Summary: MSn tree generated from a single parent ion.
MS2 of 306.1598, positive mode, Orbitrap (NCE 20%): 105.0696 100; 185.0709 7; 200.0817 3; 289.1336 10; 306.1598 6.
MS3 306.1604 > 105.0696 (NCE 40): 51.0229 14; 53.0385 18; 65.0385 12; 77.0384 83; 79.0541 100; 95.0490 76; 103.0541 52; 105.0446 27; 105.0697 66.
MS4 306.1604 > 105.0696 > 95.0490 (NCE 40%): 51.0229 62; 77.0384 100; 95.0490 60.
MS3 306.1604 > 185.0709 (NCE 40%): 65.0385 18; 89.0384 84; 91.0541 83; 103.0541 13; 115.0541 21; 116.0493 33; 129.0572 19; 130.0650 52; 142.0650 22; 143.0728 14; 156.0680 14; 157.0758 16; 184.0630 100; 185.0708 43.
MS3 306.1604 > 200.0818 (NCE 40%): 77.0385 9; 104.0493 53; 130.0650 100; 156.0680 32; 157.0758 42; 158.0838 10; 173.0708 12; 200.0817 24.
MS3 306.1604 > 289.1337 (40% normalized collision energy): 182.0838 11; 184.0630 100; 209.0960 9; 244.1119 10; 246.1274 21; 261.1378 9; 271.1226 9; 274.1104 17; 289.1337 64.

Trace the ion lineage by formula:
C19H20N3O+ -(C11H11N3O)-> C8H9+
C19H20N3O+ -(C8H11N)-> C11H9N2O+
C19H20N3O+ -(C8H10)-> C11H10N3O+
C19H20N3O+ -(H3N)-> C19H17N2O+
Q: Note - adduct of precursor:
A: [M+H]+
Q: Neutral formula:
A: C19H19N3O
Q: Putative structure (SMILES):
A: Cc1ccc(CNCc2cccc(Oc3ncccn3)c2)cc1
Q: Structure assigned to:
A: N-(4-methylbenzyl)-N-[3-(2-pyrimidinyloxy)benzyl]amine
